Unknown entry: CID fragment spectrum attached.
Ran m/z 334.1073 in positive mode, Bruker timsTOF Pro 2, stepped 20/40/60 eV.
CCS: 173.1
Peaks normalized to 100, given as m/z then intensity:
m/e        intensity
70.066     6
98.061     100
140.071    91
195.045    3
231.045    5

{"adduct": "[M+H]+", "neutral_mass": "333.0993", "fragments": "231.045 C11H8ClN4+; 140.071 C7H10NO2+; 98.061 C5H8NO+; 70.066 C4H8N+", "formula": "C15H16ClN5O2", "smiles": "O=C(CCN1CCCC1=O)Nc1cc(Cl)ccc1-n1cncn1", "name": "N-[5-chloro-2-(1H-1,2,4-triazol-1-yl)phenyl]-3-(2-oxopyrrolidin-1-yl)propanamide"}
